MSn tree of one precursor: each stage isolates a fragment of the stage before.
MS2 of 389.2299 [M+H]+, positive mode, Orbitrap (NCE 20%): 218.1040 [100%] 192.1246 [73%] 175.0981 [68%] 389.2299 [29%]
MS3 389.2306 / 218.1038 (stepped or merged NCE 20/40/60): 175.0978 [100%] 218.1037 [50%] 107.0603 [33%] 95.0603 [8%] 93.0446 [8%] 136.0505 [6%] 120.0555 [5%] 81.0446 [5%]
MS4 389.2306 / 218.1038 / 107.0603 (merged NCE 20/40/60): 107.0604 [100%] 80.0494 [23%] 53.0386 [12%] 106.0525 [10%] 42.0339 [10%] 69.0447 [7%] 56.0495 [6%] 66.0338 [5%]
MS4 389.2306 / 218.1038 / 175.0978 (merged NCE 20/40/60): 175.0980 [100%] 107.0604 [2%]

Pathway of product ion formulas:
C19H29N6O3+, minus C9H17NO2 gives C10H12N5O+, minus CHNO gives C9H11N4+
Identify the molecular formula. C19H28N6O3
Proposed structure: CC(NC(=O)NC(c1nccn1C)c1nccn1C)C1CC(C(=O)O)C1(C)C
